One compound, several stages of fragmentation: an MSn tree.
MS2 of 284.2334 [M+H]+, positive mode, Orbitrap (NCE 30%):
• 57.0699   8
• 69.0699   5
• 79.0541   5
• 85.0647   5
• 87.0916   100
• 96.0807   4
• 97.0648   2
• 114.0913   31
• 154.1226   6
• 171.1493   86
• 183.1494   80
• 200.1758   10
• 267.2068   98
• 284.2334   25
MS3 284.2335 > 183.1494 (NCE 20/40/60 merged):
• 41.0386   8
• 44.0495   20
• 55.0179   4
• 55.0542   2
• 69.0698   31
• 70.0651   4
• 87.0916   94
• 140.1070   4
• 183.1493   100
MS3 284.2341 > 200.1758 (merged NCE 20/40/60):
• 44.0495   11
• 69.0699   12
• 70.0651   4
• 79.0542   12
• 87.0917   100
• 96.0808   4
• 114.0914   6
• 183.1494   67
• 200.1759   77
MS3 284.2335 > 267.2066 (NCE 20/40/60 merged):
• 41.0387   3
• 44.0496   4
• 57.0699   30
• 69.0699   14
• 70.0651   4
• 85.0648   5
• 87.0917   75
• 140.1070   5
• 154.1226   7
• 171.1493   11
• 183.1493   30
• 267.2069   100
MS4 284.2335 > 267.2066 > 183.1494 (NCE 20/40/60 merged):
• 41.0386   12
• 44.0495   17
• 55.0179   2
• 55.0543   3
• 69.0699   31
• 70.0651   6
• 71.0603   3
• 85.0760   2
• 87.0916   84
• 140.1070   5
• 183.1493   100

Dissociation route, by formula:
C15H30N3O2+ -(C5H11NO)-> C10H19N2O+
C15H30N3O2+ -(C5H8O)-> C10H22N3O+
C15H30N3O2+ -(H3N)-> C15H27N2O2+ -(C5H8O)-> C10H19N2O+
1. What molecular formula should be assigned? C15H29N3O2
2. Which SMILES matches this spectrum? CC(C)CC(=O)N1CCN(C(=O)CCCCCN)CC1
